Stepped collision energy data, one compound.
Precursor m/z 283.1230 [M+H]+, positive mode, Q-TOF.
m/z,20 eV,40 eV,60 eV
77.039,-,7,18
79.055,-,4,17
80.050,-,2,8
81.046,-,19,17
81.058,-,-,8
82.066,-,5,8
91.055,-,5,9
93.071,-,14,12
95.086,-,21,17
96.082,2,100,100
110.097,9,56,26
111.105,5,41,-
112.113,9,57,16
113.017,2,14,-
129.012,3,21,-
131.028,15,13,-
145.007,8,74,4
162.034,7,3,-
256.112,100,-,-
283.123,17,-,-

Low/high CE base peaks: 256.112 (C11H18N3O2S+) / 96.082 (C6H10N+).
Formula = C12H18N4O2S
Smiles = Cc1ncc(S(=O)(=O)NC2(C#N)CCCC(C)C2)[nH]1
